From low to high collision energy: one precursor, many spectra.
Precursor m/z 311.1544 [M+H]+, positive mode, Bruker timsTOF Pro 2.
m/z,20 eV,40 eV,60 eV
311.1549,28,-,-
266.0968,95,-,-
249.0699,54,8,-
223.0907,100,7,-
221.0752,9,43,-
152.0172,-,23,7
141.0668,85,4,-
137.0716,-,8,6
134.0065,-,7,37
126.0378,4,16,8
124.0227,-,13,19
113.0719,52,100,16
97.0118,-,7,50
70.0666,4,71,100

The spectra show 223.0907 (C11H15N2OS+) as the strongest signal at low energy, with 70.0666 (C4H8N+) taking its place at high energy.
- Give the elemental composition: C14H22N4O2S
- Translate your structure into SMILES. CN(C)C(CNC(=O)N1CCCC1C(N)=O)c1cccs1
